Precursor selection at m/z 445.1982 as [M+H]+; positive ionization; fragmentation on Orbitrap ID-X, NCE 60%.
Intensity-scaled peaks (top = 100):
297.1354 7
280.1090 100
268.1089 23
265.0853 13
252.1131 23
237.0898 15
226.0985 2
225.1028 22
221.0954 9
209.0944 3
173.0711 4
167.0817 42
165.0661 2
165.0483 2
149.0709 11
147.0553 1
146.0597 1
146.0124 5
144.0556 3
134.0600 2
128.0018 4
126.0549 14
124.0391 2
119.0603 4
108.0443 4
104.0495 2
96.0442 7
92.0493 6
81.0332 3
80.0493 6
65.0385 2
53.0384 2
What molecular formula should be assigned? C24H24N6O3. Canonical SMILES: COc1ccc(-c2cc3nc4c(c(=O)n3[nH]2)CN(C(=O)c2n[nH]c3c2CCCC3)CC4)cc1.
